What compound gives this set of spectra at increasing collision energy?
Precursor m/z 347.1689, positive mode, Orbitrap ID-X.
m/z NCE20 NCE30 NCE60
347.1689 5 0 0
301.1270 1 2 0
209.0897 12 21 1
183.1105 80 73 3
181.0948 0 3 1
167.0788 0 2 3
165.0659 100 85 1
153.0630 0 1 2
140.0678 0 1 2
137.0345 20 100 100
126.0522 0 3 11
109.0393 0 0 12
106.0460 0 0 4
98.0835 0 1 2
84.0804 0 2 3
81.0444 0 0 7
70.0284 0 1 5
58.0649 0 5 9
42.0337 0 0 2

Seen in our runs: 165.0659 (C8H9N2O2+) tops the low-energy scan, 137.0345 (C6H5N2O2+) tops the high-energy scan.
Q: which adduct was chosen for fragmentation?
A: [M+H]+
Q: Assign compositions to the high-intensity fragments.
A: 209.0897 C8H12F3N2O+; 183.1105 C7H14F3N2+; 165.0659 C8H9N2O2+; 137.0345 C6H5N2O2+; 126.0522 C4H7F3N+; 109.0393 C5H5N2O+
Q: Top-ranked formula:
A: C15H21F3N4O2
Q: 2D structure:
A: CCOc1ncccc1NC(=O)N1CCN(CC(F)(F)F)C(C)C1
